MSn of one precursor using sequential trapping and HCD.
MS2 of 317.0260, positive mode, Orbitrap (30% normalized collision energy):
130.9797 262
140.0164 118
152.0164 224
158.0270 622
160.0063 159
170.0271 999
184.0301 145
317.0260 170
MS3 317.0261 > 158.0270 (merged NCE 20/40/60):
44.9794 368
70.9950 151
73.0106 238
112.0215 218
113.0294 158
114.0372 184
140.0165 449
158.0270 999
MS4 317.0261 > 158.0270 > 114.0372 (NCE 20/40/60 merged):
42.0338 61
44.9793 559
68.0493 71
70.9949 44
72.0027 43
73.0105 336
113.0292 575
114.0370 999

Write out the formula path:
C11H13N2O5S2+ -(C5H5NO3S)-> C6H8NO2S+ -(CO2)-> C5H8NS+
{"adduct": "[M+H]+", "formula": "C11H12N2O5S2", "smiles": "s1c(CCNS(=O)(=O)c2ccoc2)nc(C)c1C(=O)O"}
